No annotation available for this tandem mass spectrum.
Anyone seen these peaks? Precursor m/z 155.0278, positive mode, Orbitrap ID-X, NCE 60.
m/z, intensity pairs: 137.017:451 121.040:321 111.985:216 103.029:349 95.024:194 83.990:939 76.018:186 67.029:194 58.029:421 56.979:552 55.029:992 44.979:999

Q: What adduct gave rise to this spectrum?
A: [M+H-H2O]+
Q: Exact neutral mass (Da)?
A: 172.0306
Q: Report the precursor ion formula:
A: C6H7N2OS+
Q: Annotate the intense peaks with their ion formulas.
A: 137.017 C6H5N2S+; 111.985 C4H2NOS+; 83.990 C3H2NS+
Q: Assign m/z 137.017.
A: C6H5N2S+
Q: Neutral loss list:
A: H2O (water) to 137.017
Q: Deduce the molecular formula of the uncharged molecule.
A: C6H8N2O2S
Q: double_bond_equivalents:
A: 4
Q: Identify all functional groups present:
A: carboxylic acid; thiazole
Q: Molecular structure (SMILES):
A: CCNc1scnc1C(=O)O
